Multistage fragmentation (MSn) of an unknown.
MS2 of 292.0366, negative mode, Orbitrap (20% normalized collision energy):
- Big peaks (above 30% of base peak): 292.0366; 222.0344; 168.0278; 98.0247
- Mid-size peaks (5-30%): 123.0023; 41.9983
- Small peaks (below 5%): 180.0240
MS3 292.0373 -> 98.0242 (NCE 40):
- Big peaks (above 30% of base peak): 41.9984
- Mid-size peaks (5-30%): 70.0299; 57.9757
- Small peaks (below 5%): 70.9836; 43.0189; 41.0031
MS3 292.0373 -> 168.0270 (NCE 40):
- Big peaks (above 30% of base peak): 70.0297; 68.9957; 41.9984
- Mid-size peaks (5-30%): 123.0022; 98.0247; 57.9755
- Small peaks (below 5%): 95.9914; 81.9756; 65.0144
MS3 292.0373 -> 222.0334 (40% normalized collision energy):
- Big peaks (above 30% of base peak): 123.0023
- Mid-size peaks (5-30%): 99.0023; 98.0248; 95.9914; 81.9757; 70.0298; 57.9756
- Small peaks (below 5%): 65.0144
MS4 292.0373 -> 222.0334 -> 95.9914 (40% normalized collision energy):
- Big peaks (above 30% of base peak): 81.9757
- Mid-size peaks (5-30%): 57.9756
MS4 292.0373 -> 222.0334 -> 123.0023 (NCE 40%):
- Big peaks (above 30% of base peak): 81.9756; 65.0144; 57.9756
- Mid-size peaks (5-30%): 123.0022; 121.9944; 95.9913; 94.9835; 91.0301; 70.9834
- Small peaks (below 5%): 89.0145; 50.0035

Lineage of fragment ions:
C10H9F3N3O2S- -(C6H5F3N2S)-> C4H4NO2-
C10H9F3N3O2S- -(CHF3)-> C9H8N3O2S- -(C4H5NO2)-> C5H3N2S-
- Precursor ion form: [M-H]-
- What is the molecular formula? C10H10F3N3O2S
- Which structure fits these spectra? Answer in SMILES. CC(O)(CNC(=O)c1csc2cncn12)C(F)(F)F
- Give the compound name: N-(3,3,3-trifluoro-2-hydroxy-2-methylpropyl)imidazo[4,3-b][1,3]thiazole-3-carboxamide
